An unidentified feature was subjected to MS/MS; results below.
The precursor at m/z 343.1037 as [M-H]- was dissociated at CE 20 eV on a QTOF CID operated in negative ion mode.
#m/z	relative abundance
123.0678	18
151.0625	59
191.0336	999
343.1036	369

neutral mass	344.1107
precursor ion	C17H16FN4OS-
fragments	191.0336 C11H8FS-; 151.0625 C6H7N4O-
formula	C17H17FN4OS
rdbe	11
groups	amide; benzene ring; thiophene; aryl fluoride
smiles	Cc1sc(C(=O)NCc2nnc(C)n2C)cc1-c1ccc(F)cc1
